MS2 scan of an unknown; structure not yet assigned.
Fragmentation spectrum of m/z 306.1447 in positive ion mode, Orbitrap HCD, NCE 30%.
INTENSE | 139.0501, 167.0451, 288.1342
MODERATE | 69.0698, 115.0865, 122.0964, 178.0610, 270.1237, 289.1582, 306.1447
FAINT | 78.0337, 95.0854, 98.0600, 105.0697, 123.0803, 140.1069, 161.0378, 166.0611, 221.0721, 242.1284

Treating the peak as [M+H]+ leaves a neutral of 306.1447 - 1.0073 = 305.1374 Da.
Accurate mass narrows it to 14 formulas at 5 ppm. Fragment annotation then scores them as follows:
C13H21F2N3OS +0.3 ppm, 65%
C15H19N3O4 -0.4 ppm, 86%
C9H20N7O3P +2.9 ppm, 53%
m/z 178.0610: C8H8N3O2+ (C15H19N3O4); unassigned (C13H21F2N3OS).
C15H19N3O4 accounts for the largest share of fragment intensity and is selected (-0.4 ppm, RDBE 8).
Fragment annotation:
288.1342 C15H18N3O3+, loss of water (H2O)
270.1237 C15H16N3O2+, loss of two waters (H4O2)
178.0610 C8H8N3O2+, loss of C7H12O2
166.0611 C7H8N3O2+, loss of C8H12O2
122.0964 C8H12N+, loss of C7H8N2O4
105.0697 C8H9+, loss of C7H11N3O4
69.0698 C5H9+, loss of C10H11N3O4
Fragments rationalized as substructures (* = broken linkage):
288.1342 *C(=O)CCC1CCN(C(=O)c2ccc(C(N)=O)cn2)CC1
166.0611 *N(*)C(=O)c1ccc(C(N)=O)cn1
All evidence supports C15H19N3O4 with the connectivity NC(=O)c1ccc(C(=O)N2CCC(CCC(=O)O)CC2)nc1.
